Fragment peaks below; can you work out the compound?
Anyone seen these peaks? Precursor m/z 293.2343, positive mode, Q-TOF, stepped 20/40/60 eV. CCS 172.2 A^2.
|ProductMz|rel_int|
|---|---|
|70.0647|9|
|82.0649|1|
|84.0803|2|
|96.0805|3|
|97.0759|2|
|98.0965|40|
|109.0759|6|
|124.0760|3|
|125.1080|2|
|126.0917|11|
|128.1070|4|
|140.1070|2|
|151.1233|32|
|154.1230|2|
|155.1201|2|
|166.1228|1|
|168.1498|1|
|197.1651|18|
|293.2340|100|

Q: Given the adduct [M+H]+, what is the neutral mass? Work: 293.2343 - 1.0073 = 292.2270 Da.
The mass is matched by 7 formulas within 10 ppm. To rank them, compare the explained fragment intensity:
C16H28N4O +2.4 ppm, 90%
C9H25FN10 +7.7 ppm, 33%
C13H29FN4O2 -1.5 ppm, 31%
C14H33N2O2P -3.2 ppm, 31%
Assigned: C16H28N4O; ppm error +2.4; rings + double bonds 5.
Diagnostic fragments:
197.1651 C11H21N2O+, loss of C5H8N2
151.1233 C9H15N2+, loss of C7H14N2O
128.1070 C7H14NO+, loss of C9H15N3
126.0917 C7H12NO+, loss of C9H17N3
109.0759 C6H9N2+, loss of C10H20N2O
98.0965 C6H12N+, loss of C10H17N3O
70.0647 C4H8N+, loss of C12H21N3O
Fragments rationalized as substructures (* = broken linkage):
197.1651 *CC(C)CNC(=O)C1CCCN(C)C1
151.1233 *CC(C)Cn1nc(C)cc1C
128.1070 *C(=O)C1CCCN(C)C1
126.0917 *C(=O)C1CCCN(C)C1
The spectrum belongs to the C16H28N4O compound Cc1cc(C)n(CC(C)CNC(=O)C2CCCN(C)C2)n1.
